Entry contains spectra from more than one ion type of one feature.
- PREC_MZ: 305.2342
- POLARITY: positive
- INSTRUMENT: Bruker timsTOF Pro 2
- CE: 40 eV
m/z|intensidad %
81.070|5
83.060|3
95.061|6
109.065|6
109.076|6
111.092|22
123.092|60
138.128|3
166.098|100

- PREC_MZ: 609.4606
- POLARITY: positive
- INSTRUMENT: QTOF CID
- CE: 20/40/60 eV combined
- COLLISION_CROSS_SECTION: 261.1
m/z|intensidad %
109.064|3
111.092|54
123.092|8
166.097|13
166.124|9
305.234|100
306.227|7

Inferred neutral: 304.2269 from 305.2342 as [M+H]+; 304.2267 from 609.4606 as [2M+H]+
Formula: C17H28N4O
Fragments: from the [2M+H]+ precursor, 305.234 C17H29N4O+; 166.124 C10H16NO+; 166.097 C8H12N3O+; 123.092 C7H11N2+; 111.092 C6H11N2+
Smiles: CCc1nn(C)cc1CNC(=O)N1CC(C)C2CCCCC21
